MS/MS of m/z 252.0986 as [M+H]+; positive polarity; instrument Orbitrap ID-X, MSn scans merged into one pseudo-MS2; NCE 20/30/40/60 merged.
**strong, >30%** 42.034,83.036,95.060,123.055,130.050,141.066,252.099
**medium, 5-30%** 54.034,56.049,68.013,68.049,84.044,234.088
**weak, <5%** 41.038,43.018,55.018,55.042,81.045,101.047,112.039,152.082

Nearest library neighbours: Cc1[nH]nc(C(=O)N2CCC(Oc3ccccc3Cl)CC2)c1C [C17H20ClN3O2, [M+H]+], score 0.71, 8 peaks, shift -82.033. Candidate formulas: C11H19ClFNS (+1.0 ppm), C8H14FN3O5 (-1.7 ppm), C12H9N7 (-2.5 ppm), C11H13N3O4 (+2.9 ppm); 8 CHNOPSFCl formulas within 5 ppm. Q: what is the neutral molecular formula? C11H13N3O4. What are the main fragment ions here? 141.066 C6H9N2O2+, 130.050 C5H8NO3+, 123.055 C6H7N2O+, 95.060 C5H7N2+, 84.044 C4H6NO+, 83.036 C4H5NO+, 68.013 C3H2NO+, 42.034 C2H4N+. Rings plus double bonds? 7. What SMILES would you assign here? Cc1cc(=O)c(COC(=O)C2CNC(=O)C2)n[nH]1.
